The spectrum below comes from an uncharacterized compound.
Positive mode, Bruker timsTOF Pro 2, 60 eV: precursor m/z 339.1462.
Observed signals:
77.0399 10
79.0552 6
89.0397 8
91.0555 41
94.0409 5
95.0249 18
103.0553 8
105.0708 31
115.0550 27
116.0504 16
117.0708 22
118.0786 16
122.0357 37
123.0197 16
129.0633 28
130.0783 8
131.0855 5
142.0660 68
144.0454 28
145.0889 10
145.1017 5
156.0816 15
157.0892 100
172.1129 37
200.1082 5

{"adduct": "[M+H]+", "formula": "C18H18N4O3", "smiles": "CC(C)(C)c1ccc(-c2cc(NC(=O)c3ccc(=O)[nH]n3)on2)cc1"}
